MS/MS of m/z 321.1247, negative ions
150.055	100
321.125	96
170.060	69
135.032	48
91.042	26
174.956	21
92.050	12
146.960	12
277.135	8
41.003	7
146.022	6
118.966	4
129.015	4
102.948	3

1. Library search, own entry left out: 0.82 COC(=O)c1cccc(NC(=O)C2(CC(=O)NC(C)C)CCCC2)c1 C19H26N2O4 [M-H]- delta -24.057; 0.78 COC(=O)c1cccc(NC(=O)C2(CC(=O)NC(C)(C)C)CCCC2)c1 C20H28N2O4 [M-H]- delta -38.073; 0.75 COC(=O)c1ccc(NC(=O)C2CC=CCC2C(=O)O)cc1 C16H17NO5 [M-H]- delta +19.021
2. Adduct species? [M-H]-
3. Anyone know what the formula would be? C19H18N2O3
4. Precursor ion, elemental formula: C19H17N2O3-
5. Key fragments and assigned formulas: 170.060 C11H8NO-; 150.055 C8H8NO2-; 135.032 C7H5NO2-
6. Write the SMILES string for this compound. COC(=O)c1cccc(NC(=O)CCc2cccc3[nH]ccc23)c1
7. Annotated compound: METHYL 3-[3-(1H-INDOL-4-YL)PROPANAMIDO]BENZOATE
8. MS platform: Orbitrap ID-X
9. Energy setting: stepped or merged NCE 20/45/60
